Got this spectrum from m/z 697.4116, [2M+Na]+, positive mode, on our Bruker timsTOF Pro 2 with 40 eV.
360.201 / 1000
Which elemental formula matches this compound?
C16H27N5O3
Fragment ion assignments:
360.201 C16H27N5NaO3+
